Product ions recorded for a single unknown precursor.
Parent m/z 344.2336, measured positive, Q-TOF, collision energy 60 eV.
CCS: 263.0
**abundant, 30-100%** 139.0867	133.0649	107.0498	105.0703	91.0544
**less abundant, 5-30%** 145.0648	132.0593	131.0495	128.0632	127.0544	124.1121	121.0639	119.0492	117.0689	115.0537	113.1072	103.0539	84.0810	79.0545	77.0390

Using [M+H]+, the arithmetic 344.2336 - 1.0073 gives 343.2263 Da for M.
Exam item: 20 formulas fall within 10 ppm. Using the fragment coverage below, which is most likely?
C20H29N3O2 +1.0 ppm, 99%
C15H30ClN7 +3.5 ppm, 90%
C13H26FN9O +5.5 ppm, 93%
C20H29N3O2 (+1.0 ppm, RDBE 8) gives the best fit to the product ions.
The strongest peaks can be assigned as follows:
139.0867 C7H11N2O+, loss of C13H19NO
133.0649 C9H9O+, loss of C11H21N3O
124.1121 C8H14N+, loss of C12H16N2O2
113.1072 C6H13N2+, loss of C14H17NO2
107.0498 C7H7O+, loss of C13H23N3O
105.0703 C8H9+, loss of C12H21N3O2
91.0544 C7H7+, loss of C13H23N3O2; benzyl/tropylium
79.0545 C6H7+, loss of C14H23N3O2
77.0390 C6H5+, loss of C14H25N3O2; phenyl
Fragment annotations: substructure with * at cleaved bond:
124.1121 *CCC(C*)N1CCCC1
107.0498 *Cc1ccccc1O*
91.0544 *Cc1ccccc1*
79.0545 *c1ccccc1*
Record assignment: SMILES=O=C(NCc1ccccc1OC1CCC1)N1CCC(N2CCCC2)C1; formula=C20H29N3O2
